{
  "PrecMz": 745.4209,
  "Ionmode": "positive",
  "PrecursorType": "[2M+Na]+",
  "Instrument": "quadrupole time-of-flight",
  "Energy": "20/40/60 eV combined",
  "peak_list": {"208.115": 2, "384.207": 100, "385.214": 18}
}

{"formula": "C20H28FN3O2"}
